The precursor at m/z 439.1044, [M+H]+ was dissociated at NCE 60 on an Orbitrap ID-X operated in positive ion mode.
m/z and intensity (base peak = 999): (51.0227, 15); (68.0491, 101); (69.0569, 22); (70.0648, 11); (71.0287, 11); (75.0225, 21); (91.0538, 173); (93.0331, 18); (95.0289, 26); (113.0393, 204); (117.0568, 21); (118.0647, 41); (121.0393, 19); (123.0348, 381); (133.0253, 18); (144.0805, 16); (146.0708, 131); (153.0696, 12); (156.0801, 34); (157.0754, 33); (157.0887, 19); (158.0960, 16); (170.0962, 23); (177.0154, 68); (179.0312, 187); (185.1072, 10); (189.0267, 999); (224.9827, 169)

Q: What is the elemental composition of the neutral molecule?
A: C19H17F3N4O3S
Q: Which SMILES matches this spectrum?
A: O=S(=O)(c1ccc(OC(F)(F)F)cc1)N1CCC(n2cc(-c3ccccc3)nn2)C1
